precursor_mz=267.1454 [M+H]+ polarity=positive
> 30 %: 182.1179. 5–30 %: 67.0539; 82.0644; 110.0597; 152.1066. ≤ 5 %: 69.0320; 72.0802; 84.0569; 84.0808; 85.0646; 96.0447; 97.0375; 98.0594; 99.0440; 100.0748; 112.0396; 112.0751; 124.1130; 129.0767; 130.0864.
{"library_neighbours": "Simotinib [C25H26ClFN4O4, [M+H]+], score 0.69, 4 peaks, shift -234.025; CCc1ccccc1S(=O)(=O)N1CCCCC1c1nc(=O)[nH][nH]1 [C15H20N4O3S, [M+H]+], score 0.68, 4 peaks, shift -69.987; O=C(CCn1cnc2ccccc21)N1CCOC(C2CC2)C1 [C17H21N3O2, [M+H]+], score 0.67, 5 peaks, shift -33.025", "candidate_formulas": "C12H18N4O3 (+0.9 ppm), C10H20F2N4S (+1.7 ppm), C9H19FN4O4 (-3.4 ppm), C10H23N2O4P (-5.3 ppm); 11 CHNOPSFCl formulas within 10 ppm", "formula": "C12H18N4O3", "fragments": "182.1179 C10H16NO2+; 152.1066 C9H14NO+; 110.0597 C6H8NO+", "smiles": "CC1(C(=O)N2CCC(O)(Cn3ccnn3)C2)COC1", "instrument": "Bruker timsTOF Pro 2", "collision_energy": "40 eV", "ccs": "155.1"}
